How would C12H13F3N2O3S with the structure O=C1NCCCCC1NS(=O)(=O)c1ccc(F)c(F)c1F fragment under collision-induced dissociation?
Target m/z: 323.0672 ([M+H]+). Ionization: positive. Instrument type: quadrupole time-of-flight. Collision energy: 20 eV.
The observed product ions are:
84.082  49 = C5H10N+
111.092  13 = C6H11N2+
178.977  12 = C6H2F3OS+
191.049  8 = C6H11N2O3S+
277.061  2 = C11H12F3N2OS+
278.046  54 = C11H11F3NO2S+
295.073  27 = C11H14F3N2O2S+
305.057  13 = C12H12F3N2O2S+
323.068  100 = C12H14F3N2O3S+
CCS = 163.5
